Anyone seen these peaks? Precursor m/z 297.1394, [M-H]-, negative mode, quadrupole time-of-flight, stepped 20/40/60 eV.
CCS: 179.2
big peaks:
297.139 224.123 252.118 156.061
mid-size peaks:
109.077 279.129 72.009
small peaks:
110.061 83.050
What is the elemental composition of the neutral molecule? C13H22N4O2S
Please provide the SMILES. CC(C)(C)c1nsc(N2CCC(C(O)C(N)=O)CC2)n1
